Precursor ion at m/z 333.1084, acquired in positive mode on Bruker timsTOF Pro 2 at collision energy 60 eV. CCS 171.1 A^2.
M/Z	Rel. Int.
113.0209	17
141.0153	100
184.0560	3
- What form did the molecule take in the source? [M+H]+
- Elemental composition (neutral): C14H18F2N2O3S
- m/z 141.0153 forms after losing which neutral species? C7H16N2O2S
- Canonical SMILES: CC1CC(S(=O)(=O)NCCNC(=O)c2c(F)cccc2F)C1
- Compound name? 2,6-difluoro-N-[2-(3-methylcyclobutanesulfonamido)ethyl]benzamide
